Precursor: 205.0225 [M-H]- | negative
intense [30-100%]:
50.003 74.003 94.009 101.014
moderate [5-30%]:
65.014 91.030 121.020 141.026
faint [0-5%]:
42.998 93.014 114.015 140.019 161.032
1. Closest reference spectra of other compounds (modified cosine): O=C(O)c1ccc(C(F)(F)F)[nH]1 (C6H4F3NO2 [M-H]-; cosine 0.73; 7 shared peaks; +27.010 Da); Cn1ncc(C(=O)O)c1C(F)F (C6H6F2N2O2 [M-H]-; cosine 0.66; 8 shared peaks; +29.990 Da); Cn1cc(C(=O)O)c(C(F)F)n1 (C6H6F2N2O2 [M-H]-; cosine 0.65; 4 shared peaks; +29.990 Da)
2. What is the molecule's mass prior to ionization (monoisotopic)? 206.0303
3. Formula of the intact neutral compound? C7H5F3N2O2
4. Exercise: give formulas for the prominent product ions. 141.026 C6H3F2N2-; 121.020 C6H2FN2-; 101.014 C6HN2-; 91.030 C5H3N2-; 74.003 C5N-
5. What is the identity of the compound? 3-Amino-6-(trifluoromethyl)picolinic acid
6. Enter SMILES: Nc1ccc(C(F)(F)F)nc1C(=O)O
7. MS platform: Orbitrap ID-X
8. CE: NCE 60%
